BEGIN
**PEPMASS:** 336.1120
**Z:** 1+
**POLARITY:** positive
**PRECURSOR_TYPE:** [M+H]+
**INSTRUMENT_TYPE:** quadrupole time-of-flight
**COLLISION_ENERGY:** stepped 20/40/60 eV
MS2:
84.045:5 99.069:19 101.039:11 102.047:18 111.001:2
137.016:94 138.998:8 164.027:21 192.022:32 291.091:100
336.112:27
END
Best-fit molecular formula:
C16H18ClN3O3
SMILES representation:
CC1OCCN(Cc2coc(-c3cccc(Cl)c3)n2)C1C(N)=O
